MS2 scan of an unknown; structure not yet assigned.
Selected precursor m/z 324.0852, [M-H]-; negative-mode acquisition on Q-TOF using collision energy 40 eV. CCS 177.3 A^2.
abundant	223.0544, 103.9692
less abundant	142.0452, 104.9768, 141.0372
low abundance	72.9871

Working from [M-H]-: M = 324.0852 + 1.0073 = 325.0925 Da.
Tolerance 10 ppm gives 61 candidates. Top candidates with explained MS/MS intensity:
C8H18F3N3O5S +1.7 ppm, 100%
C14H19N3O2S2 +1.9 ppm, 100%
C11H15ClF3N5O +2.3 ppm, 99%
C11H18ClF2N5S -4.5 ppm, 100%
C11H17F2N3O4S +5.2 ppm, 100%
Coverage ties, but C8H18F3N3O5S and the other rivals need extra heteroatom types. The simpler C14H19N3O2S2 is right (+1.9 ppm; RDBE 7).
Proposed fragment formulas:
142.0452 C5H8N3S-, loss of C9H10O2S
141.0372 C7H9OS-, loss of C7H9N3OS
Fragment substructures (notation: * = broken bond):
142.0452 *Nc1nnc(C(C)C)s1
Note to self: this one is CC(C)c1nnc(NS(=O)(=O)CC(C)c2ccccc2)s1, C14H19N3O2S2.
